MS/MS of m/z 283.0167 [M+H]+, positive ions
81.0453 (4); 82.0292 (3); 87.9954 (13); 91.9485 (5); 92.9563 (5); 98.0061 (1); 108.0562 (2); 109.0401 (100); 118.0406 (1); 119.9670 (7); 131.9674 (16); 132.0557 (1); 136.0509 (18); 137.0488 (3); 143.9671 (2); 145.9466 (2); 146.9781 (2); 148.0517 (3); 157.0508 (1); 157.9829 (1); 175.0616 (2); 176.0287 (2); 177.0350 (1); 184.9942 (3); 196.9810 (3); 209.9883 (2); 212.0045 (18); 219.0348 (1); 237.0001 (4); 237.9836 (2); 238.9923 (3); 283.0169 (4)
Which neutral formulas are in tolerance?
C13H8ClFO4 (-0.3 ppm), C9H7ClN6OS (+1.3 ppm), C7H8F5O4P (+4.9 ppm), C11H7FN2O4S (-5.8 ppm); 59 CHNOPSFCl formulas within 10 ppm
Anyone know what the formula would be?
C9H7ClN6OS
Structural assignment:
Cn1ncc2c(=O)n(Cc3ncc(Cl)s3)nnc21
MS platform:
Bruker timsTOF Pro 2
Energy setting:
stepped 20/40/60 eV
